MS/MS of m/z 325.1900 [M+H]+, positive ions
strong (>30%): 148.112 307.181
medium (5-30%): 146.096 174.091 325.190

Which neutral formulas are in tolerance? C15H25ClN6 (-0.6 ppm), C13H29FN4S2 (+3.0 ppm), C20H24N2O2 (-3.3 ppm), C14H29ClN2O4 (+3.5 ppm), C12H26ClFN6O (-4.1 ppm); 13 CHNOPSFCl formulas within 5 ppm. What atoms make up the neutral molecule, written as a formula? C20H24N2O2. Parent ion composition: C20H25N2O2+. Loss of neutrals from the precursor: H2O (water) to 307.181. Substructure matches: alcohol, urea, benzene ring, pyrrolidine. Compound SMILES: CC(O)c1ccc(CNC(=O)N2CCC(c3ccccc3)C2)cc1. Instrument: Orbitrap ID-X. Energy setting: 20% (normalized).
